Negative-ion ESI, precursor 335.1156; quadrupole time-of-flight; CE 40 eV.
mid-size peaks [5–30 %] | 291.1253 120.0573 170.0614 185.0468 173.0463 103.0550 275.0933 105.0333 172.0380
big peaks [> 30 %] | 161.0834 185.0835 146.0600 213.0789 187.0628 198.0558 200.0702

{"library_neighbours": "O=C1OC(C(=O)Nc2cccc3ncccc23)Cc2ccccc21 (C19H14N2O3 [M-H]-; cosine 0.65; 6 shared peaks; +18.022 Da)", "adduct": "[M-H]-", "formula": "C18H16N4O3", "precursor_ion": "C18H15N4O3-", "neutral_losses": "CO2 (carbon dioxide) to 291.1253", "smiles": "Cc1nn(C)c2ncc(NC(=O)C3Cc4ccccc4C(=O)O3)cc12"}
